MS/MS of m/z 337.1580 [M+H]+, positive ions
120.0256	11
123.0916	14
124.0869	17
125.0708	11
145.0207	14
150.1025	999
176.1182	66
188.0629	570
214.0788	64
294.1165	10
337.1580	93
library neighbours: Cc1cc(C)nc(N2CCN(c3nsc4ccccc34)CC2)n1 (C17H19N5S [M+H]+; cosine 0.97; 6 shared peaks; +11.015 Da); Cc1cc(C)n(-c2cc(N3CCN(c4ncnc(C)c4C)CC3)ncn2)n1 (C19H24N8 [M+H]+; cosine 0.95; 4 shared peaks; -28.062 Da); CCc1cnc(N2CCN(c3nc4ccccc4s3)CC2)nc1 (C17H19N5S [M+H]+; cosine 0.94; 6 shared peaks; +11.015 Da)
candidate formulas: C15H18F2N6O (-0.9 ppm), C12H25ClN6OS (+2.4 ppm), C17H22ClFN4 (-2.9 ppm), C14H25FN2O4S (-3.5 ppm), C12H19F3N6O2 (-4.3 ppm); 24 CHNOPSFCl formulas within 5 ppm
formula: C15H18F2N6O
fragments: 214.0788 C9H10F2N3O+, 188.0629 C7H8F2N3O+, 176.1182 C10H14N3+, 150.1025 C8H12N3+
groups: piperazine; pyrimidine
smiles: Cc1cc(C)nc(N2CCN(c3nc(C(F)F)cc(=O)[nH]3)CC2)n1
instrument: Orbitrap ID-X
collision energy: NCE 45
